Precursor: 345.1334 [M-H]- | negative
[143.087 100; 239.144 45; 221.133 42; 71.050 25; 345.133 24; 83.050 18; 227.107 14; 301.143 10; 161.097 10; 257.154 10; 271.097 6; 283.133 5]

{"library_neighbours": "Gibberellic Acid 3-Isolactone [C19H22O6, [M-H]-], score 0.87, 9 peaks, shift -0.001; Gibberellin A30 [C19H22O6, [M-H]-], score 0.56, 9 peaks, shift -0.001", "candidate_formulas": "C15H26F4S2 (-1.5 ppm), C19H22O6 (-2.8 ppm), C17H21F3O4 (+4.3 ppm); 36 CHNOPSFCl formulas within 5 ppm", "formula": "C19H22O6", "fragments": "239.144 C17H19O-, 221.133 C17H17-, 143.087 C11H11-, 83.050 C5H7O-, 71.050 C4H7O-", "rdbe": "9", "class": "Lipids and lipid-like molecules > Prenol lipids > Diterpenoids", "np_class": "Terpenoids / Diterpenoids", "name": "Gibberellins", "smiles": "C=C1CC23CC1(O)CCC2C12C=CC(O)C(C)(C(=O)O1)C2C3C(=O)O", "reported_from": "Prunus persica, Prunus davidiana, Prunus cerasus, Prunus avium and others", "instrument": "Orbitrap ID-X", "collision_energy": "NCE 30%"}
